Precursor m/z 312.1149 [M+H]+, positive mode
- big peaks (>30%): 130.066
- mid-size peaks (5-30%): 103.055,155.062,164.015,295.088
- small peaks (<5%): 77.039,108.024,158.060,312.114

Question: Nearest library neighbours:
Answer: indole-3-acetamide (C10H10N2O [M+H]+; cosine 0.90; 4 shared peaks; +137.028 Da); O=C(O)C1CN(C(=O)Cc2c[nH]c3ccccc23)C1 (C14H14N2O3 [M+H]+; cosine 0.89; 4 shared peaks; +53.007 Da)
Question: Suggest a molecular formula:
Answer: C17H14FN3O2
Question: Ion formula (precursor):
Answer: C17H15FN3O2+
Question: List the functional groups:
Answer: amide, benzene ring, indole, aryl fluoride
Question: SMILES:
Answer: c1cc(NC(=O)Cc2c[nH]c3ccccc23)cc(C(N)=O)c1F
Question: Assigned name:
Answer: 2-fluoro-5-[2-(1H-indol-3-yl)acetamido]benzamide
Question: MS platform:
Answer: Bruker timsTOF Pro 2
Question: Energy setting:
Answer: 20/40/60 eV combined
Question: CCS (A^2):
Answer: 175.4
